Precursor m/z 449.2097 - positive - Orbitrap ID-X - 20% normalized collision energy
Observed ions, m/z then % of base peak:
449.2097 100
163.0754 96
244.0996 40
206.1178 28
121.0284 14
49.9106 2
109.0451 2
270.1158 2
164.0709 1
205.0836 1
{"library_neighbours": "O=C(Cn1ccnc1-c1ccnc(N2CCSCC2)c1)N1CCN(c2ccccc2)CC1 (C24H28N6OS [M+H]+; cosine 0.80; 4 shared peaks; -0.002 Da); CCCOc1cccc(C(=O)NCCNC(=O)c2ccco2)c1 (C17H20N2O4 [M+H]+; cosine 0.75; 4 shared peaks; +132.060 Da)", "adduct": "[M+H]+", "formula": "C24H25FN6O2", "smiles": "CC(C)Oc1ccc(C(=O)NCCn2ncc3c(NCc4ccc(F)cc4)ncnc32)cc1"}
